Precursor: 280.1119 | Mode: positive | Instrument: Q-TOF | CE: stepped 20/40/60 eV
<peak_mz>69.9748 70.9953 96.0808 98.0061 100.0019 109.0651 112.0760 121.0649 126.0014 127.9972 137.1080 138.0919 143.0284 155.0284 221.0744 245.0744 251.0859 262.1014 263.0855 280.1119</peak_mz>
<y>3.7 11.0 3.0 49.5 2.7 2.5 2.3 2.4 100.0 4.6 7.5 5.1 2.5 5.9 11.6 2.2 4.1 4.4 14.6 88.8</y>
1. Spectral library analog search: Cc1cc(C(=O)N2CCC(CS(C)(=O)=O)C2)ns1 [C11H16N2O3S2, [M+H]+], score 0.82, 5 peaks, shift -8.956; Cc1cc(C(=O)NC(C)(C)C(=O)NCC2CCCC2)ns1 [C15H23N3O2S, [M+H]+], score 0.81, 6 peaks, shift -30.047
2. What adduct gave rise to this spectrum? [M+H]+
3. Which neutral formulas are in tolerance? C13H14F5N (-0.1 ppm), C11H11F2N7 (+0.8 ppm), C13H17N3O2S (+1.7 ppm), C10H18FN3O3S (-2.4 ppm), C7H17ClF3N5O (-9.8 ppm); 24 CHNOPSFCl formulas within 10 ppm
4. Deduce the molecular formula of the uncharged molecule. C13H17N3O2S
5. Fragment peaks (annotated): 263.0855 C13H15N2O2S+; 126.0014 C5H4NOS+; 98.0061 C4H4NS+
6. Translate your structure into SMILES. Cc1cc(C(=O)N2CCC3NC(=O)CCC3C2)ns1
7. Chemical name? 6-(5-methyl-1,2-thiazole-3-carbonyl)-decahydro-1,6-naphthyridin-2-one
